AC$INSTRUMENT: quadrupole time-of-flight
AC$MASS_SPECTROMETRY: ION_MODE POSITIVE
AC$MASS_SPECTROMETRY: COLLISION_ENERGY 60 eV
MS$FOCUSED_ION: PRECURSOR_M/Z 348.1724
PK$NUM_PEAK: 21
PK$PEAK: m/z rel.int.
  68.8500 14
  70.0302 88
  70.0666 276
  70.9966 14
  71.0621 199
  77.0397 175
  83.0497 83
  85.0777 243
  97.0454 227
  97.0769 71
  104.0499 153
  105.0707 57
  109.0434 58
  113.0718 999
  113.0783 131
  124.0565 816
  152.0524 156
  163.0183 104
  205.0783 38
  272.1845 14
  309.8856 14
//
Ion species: [M+H]+. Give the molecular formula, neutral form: C18H22FN3O3. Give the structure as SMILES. Cc1ccc(F)c(NC(=O)C(=O)N2CCN(C(=O)C3CCC3)CC2)c1.
